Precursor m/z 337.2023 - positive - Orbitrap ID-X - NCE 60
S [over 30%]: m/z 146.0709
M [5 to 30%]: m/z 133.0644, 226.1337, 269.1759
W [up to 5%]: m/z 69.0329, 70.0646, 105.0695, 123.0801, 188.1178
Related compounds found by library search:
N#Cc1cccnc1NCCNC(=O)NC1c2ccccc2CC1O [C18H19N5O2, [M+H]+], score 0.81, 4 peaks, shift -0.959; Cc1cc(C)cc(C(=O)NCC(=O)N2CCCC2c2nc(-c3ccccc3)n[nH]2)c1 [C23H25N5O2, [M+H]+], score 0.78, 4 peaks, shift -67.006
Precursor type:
[M+H]+
Elemental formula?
C20H24N4O
Formula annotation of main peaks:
146.0709 C8H8N3+, 133.0644 C9H9O+, 105.0695 C8H9+
Substructure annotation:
amide, benzene ring, pyridine, imidazole
Assigned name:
3,5-DIMETHYL-N-{2-[3-(PROPAN-2-YL)-3H-IMIDAZO[4,5-B]PYRIDIN-2-YL]ETHYL}BENZAMIDE
Enter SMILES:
Cc1cc(C)cc(C(=O)NCCc2nc3cccnc3n2C(C)C)c1
